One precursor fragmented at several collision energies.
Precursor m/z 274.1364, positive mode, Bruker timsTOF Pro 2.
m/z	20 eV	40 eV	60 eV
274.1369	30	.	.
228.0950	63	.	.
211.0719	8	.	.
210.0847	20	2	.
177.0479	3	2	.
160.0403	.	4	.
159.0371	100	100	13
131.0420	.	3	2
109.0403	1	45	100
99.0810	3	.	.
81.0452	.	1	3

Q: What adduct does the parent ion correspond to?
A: [M+H]+
Q: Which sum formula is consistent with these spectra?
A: C12H17F2N3O2
Q: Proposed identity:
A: 1-(difluoromethyl)-5-methyl-N-[(1s,3s)-3-ethoxycyclobutyl]-1H-pyrazole-3-carboxamide
Q: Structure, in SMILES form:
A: n1c(C(=O)NC2CC(OCC)C2)cc(C)n1C(F)F
